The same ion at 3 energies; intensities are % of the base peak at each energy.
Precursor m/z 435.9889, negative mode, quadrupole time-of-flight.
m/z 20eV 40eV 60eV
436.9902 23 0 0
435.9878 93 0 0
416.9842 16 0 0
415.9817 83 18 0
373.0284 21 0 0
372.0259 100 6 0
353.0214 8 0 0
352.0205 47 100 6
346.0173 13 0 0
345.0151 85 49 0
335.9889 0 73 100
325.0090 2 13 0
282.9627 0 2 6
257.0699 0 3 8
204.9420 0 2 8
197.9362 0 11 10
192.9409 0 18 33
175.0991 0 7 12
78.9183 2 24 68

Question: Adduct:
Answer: [M-H]-
Question: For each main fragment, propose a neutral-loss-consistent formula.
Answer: 415.9817 C16H11BrN5O2S-; 197.9362 C7H2BrFN-; 175.0991 C9H11N4-; 78.9183 Br-
Question: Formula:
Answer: C16H13BrFN5O2S
Question: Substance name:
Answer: 5-bromo-4-cyano-2-fluoro-N-[3-(propan-2-yl)-[1,2,4]triazolo[4,3-a]pyridin-6-yl]benzene-1-sulfonamide
Question: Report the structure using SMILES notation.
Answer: CC(C)c1nnc2ccc(NS(=O)(=O)c3cc(Br)c(C#N)cc3F)cn12
